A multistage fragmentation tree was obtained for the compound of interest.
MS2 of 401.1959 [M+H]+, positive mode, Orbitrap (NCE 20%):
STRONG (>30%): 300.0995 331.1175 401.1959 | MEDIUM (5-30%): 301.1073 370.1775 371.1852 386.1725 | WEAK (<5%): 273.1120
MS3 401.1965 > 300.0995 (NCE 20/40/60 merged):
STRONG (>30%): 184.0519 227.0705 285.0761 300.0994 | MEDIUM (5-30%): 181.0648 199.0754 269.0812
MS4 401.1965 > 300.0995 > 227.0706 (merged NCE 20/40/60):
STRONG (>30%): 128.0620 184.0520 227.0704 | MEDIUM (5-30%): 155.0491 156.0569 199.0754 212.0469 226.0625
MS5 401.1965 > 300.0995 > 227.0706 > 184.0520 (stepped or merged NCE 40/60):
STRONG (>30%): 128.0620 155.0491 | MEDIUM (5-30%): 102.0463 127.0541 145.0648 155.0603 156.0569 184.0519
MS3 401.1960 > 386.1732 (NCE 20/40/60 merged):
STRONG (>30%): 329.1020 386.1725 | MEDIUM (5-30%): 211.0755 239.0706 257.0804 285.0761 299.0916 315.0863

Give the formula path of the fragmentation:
C23H29O6+ -(C6H13O)-> C17H16O5+
C23H29O6+ -(CH3)-> C22H26O6+
FORMULA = C23H28O6
NP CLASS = Shikimates and Phenylpropanoids; Lignans; Dibenzocyclooctadienes lignans
SMILES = CC1Cc2cc(OC)c(OC)c(OC)c2-c2c(cc3c(c2OC)OCO3)CC1C
